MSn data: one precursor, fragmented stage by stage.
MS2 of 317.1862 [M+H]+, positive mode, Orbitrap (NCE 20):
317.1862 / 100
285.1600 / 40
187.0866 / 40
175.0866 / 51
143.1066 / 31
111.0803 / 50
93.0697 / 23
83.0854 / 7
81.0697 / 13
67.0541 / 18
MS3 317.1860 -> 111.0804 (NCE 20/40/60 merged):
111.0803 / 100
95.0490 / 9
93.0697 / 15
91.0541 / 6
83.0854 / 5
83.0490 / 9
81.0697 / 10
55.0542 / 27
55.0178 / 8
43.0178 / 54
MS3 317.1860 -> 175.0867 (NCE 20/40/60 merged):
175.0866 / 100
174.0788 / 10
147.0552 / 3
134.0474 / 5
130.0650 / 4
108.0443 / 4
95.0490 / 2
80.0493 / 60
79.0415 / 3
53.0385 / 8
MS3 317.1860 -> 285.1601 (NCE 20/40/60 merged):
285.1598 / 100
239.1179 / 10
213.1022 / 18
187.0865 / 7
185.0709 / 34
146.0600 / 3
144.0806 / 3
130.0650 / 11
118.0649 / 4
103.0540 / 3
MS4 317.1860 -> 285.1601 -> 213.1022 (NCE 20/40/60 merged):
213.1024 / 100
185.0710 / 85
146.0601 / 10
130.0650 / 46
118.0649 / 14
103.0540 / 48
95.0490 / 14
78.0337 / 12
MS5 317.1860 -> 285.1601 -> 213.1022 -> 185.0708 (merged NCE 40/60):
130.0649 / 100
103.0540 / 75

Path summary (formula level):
C18H25N2O3+ -(C11H14N2O2)-> C7H11O+
C18H25N2O3+ -(C8H14O2)-> C10H11N2O+
C18H25N2O3+ -(CH4O)-> C17H21N2O2+ -(C4H8O)-> C13H13N2O+ -(C2H4)-> C11H9N2O+
Question: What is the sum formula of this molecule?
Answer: C18H24N2O3
Question: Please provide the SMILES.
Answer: COCC(Nc1ccc2nc(C3CC3)oc2c1)C1CCOCC1
